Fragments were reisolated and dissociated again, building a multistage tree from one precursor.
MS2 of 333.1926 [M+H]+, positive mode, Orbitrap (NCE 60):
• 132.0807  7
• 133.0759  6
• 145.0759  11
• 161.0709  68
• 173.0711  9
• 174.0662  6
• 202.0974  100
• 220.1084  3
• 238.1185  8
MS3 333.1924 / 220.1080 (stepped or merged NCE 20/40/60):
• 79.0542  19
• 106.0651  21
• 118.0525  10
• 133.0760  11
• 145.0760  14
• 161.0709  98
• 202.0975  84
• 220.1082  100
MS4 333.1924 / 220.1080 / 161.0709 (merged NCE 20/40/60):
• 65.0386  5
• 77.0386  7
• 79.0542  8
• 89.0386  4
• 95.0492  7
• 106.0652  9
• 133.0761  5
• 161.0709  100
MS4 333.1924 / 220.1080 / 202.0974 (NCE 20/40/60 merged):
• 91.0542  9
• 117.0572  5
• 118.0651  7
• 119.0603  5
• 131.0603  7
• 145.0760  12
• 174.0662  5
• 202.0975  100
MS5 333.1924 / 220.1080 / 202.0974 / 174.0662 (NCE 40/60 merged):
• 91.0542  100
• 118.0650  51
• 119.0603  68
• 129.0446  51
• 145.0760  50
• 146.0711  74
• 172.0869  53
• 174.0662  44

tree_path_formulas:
C17H25N4O3+, minus C6H11NO gives C11H14N3O2+, minus C2H5NO gives C9H9N2O+
C17H25N4O3+, minus C6H11NO gives C11H14N3O2+, minus H2O gives C11H12N3O+, minus C2H4 gives C9H8N3O+
Formula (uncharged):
C17H24N4O3
Molecular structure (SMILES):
CC(=O)NCC1CCn2ncc(C(=O)N3CCOCC34CC4)c2C1
